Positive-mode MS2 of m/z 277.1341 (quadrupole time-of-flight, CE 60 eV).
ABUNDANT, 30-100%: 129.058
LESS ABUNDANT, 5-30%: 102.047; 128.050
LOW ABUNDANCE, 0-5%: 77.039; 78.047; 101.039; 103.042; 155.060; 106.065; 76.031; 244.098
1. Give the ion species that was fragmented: [M+H]+
2. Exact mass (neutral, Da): 276.1263
3. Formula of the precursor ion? C18H17N2O+
4. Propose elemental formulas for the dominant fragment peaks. 129.058 C9H7N+; 128.050 C9H6N+; 102.047 C8H6+; 101.039 C8H5+; 77.039 C6H5+
5. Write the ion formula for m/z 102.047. C8H6+
6. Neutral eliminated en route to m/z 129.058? C9H10NO
7. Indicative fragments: 77.039 = phenyl
8. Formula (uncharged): C18H16N2O
9. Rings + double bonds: 12
10. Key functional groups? amide, benzene ring, pyridine
11. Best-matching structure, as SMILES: Cc1ccc(C)c(NC(=O)c2ccc3ncccc3c2)c1
